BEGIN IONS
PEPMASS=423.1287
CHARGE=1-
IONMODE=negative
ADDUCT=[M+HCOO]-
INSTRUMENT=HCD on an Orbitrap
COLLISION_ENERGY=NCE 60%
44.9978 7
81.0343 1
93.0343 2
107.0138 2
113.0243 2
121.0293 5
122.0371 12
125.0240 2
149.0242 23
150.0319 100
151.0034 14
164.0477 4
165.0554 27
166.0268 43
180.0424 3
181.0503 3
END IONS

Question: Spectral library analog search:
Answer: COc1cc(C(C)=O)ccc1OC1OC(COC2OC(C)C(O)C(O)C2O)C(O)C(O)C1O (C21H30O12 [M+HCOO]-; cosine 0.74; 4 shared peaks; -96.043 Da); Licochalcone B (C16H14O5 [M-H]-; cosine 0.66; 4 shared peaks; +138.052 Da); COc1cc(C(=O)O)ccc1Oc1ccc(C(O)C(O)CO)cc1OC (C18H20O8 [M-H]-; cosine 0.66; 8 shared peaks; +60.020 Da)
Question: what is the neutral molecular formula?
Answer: C19H22O8
Question: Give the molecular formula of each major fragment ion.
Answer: 166.0268 C8H6O4-, 165.0554 C9H9O3-, 150.0319 C8H6O3-
Question: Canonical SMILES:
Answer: COC(=O)c1ccc(OC(CO)C(O)c2ccc(O)c(OC)c2)c(OC)c1
